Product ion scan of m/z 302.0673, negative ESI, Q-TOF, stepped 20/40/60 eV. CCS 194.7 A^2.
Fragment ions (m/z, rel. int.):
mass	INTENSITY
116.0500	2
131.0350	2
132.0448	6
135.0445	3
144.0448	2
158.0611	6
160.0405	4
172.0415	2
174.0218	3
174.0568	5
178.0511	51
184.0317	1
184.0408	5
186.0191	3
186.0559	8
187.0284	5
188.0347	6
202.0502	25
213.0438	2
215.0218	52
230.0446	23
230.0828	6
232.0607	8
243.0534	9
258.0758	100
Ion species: [M-H]-. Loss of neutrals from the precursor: CO2 (carbon dioxide) to 258.0758. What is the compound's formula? C15H13NO6. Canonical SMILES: O1CCOc2cc(C(=O)NCc3ccc(C(=O)O)o3)ccc21.
